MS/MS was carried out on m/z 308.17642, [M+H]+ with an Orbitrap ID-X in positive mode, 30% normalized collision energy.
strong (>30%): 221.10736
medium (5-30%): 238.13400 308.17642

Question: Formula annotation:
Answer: C19H21N3O
Question: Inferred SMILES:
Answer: CC(C)C(=O)NC(Cc1ccccc1)c1nc2ccccc2[nH]1
